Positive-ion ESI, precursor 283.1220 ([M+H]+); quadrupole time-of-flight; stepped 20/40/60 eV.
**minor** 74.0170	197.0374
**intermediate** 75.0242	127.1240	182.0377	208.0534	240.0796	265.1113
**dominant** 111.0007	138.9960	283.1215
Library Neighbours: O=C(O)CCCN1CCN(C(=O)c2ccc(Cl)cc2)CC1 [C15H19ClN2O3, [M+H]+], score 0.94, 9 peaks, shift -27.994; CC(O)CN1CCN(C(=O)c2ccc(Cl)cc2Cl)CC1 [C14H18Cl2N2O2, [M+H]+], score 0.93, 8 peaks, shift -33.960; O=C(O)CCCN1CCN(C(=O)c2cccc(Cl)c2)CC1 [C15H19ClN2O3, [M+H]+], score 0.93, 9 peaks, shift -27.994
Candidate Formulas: C12H15F5N2 (-2.9 ppm), C11H22O6S (+3.6 ppm), C14H19ClN2O2 (+4.3 ppm), C7H13F3N8O (-6.1 ppm); 27 CHNOPSFCl formulas within 10 ppm
Formula: C14H19ClN2O2
Fragments: 240.0796 C12H15ClNO2+; 138.9960 C7H4ClO+; 111.0007 C6H4Cl+
Smiles: CC(O)CN1CCN(C(=O)c2ccc(Cl)cc2)CC1
